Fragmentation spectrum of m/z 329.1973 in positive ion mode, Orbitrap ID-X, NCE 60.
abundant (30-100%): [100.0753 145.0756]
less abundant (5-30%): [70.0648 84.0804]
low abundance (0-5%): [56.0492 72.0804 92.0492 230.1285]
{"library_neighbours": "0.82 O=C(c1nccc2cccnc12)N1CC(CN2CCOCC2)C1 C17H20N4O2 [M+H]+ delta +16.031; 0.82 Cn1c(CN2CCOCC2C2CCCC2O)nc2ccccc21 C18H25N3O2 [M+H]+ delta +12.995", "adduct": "[M+H]+", "neutral_mass": "328.1899", "candidate_formulas": "C18H24N4O2 (+0.3 ppm), C10H26ClFN8O (-0.6 ppm), C13H27F3N4S (-2.5 ppm), C12H30Cl2N6 (-2.7 ppm); 16 CHNOPSFCl formulas within 5 ppm", "formula": "C18H24N4O2", "fragments": "145.0756 C9H9N2+, 100.0753 C5H10NO+, 84.0804 C5H10N+, 70.0648 C4H8N+, 56.0492 C3H6N+", "groups": "amide, tertiary amine, benzene ring, morpholine, pyrrolidine, imidazole", "smiles": "O=C(Cn1c(CN2CCOCC2)nc2ccccc21)N1CCCC1"}
